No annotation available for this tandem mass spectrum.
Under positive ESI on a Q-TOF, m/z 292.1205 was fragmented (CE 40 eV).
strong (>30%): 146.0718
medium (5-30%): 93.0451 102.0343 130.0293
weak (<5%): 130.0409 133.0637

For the [M+H]+ case the neutral comes to 292.1205 - 1.0073 = 291.1132 Da.
Even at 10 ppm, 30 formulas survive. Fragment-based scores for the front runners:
C13H14FN5O2 +0.2 ppm, 100%
C14H18N3O2P -1.5 ppm, 100%
C15H18ClN3O -2.1 ppm, 100%
C16H13N5O +4.2 ppm, 100%
C13H17N5OS -7.4 ppm, 100%
Parsimony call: C16H13N5O (+4.2 ppm, RDBE 13) beats C13H14FN5O2, which covers the fragments equally but needs more heteroatom kinds.
Top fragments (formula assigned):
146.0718 C8H8N3+, loss of C8H6N2O
130.0293 C8H4NO+, loss of C8H10N4
102.0343 C7H4N+, loss of C9H10N4O
Structural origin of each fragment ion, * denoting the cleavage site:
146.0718 *CCc1nnc2ccccn12
130.0293 *C(=O)c1cccc(C#N)c1
102.0343 *c1cccc(C#N)c1
Conclusion: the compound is N#Cc1cccc(C(=O)NCCc2nnc3ccccn23)c1, formula C16H13N5O.
